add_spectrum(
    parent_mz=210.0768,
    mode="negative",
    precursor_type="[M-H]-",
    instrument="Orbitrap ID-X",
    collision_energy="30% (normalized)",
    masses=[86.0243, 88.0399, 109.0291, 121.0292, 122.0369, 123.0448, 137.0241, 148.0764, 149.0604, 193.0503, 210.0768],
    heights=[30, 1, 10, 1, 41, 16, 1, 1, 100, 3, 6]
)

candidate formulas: C8H15F2NOS (-0.8 ppm), C10H13NO4 (-1.8 ppm), C5H14ClN5O2 (+2.2 ppm), C11H14FNS (+4.6 ppm)
formula: C10H13NO4
precursor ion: C10H12NO4-
class: Phenylpropanoids and polyketides > Phenylpropanoic acids
groups: carboxylic acid; phenol; primary amine; benzene ring
smiles: Oc1ccc(CC(C)(N)C(=O)O)cc1O
name: methyldopa
